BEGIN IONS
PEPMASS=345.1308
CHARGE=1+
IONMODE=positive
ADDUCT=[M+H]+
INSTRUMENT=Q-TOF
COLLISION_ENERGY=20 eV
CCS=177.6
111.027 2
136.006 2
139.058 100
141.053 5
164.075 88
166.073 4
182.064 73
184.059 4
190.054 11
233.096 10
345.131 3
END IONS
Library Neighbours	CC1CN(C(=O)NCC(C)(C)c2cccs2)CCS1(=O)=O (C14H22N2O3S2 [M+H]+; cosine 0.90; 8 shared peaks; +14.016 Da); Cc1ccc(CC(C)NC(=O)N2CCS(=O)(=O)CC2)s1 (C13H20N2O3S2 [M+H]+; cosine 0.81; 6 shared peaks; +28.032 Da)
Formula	C15H24N2O3S2
Smiles	Cc1ccc(CC(C)NC(=O)N2CCS(=O)(=O)C(C)C2C)s1
